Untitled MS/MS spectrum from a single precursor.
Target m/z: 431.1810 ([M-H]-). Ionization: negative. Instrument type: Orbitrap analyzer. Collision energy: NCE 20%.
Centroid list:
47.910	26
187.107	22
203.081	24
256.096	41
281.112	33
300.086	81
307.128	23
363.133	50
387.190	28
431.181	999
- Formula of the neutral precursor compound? C22H28N2O7
- Identify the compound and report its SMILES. Cc1c(CCC(=O)NCC(=O)NC(CC(C)C)C(=O)O)c(=O)oc2c(C)c(O)ccc12
- What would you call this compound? EiM07-28458
